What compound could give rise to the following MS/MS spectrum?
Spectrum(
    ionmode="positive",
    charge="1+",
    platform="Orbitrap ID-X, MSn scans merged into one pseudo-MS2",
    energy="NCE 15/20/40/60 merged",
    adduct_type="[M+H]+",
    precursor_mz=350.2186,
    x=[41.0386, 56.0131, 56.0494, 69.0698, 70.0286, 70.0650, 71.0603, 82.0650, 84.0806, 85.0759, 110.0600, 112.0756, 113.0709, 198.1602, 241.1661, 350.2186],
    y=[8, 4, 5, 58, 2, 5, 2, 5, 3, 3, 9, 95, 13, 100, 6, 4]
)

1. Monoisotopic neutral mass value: 349.2114
2. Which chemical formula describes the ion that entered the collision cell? C17H28N5O3+
3. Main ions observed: 198.1602 C10H20N3O+; 113.0709 C5H9N2O+; 112.0756 C6H10NO+; 110.0600 C6H8NO+; 69.0698 C5H9+
4. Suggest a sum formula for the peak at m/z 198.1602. C10H20N3O+
5. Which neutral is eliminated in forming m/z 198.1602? C7H8N2O2
6. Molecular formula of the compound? C17H27N5O3
7. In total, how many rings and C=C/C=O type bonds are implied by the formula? 7
8. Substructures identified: urea, piperidine, piperazine
9. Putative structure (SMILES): CCc1ncc(CNC(=O)N2CCN(C(=O)N3CCCCC3)CC2)o1
